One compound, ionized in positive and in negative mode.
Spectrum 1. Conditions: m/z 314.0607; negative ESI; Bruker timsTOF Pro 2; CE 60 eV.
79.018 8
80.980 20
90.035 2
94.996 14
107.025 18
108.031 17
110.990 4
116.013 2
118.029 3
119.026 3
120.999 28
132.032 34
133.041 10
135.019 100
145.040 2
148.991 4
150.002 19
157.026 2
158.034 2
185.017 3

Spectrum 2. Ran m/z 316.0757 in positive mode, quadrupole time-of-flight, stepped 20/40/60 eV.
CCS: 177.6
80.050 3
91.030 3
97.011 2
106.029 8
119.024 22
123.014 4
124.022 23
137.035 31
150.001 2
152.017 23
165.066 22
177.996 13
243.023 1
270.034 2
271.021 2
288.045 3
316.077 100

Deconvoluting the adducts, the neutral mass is 315.0680 from 314.0607 as [M-H]-, 315.0684 from 316.0757 as [M+H]+.
{"formula": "C15H13N3O3S", "fragments": "from the [M+H]+ precursor, 165.066 C8H9N2O2+, 152.017 C7H6NOS+, 137.035 C6H5N2O2+, 124.022 C6H6NS+, 119.024 C6H3N2O+", "smiles": "CCn1cc(NC(=O)c2csc(-c3ccco3)n2)ccc1=O"}
